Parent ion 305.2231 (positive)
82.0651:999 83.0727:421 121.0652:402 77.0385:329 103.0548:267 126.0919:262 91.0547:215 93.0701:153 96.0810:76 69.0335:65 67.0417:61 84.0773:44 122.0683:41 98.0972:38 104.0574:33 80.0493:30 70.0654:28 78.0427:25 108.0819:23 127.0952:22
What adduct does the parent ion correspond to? [M+H]+
Give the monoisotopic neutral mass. 304.2151
Elemental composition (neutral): C18H28N2O2
Which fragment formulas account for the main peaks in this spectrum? 121.0652 C8H9O+, 83.0727 C5H9N+, 82.0651 C5H8N+
Tentative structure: C1(CC(=O)NCCc2ccc(OC(C)C)cc2)CCN(C)C1
MS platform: Bruker timsTOF Pro 2
Collision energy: 60 eV
CCS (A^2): 172.7
